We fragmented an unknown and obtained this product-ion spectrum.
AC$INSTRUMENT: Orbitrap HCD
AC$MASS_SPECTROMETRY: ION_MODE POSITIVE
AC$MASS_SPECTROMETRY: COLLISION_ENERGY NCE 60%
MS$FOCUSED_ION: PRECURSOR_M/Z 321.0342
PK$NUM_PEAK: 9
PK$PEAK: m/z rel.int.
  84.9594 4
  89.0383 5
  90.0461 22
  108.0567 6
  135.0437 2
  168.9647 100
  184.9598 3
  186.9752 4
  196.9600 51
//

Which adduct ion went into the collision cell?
[M+H]+
What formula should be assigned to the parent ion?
C13H14BrN4O+
Which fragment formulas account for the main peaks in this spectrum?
196.9600 C8H6BrO+; 168.9647 C7H6Br+; 90.0461 C7H6+
Which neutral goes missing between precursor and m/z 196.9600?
C5H8N4
Formula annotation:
C13H13BrN4O
functional_groups:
amide, benzene ring, aryl bromide
Can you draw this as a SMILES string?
Cc1c(Br)cccc1C(=O)N1CC(n2nccn2)C1
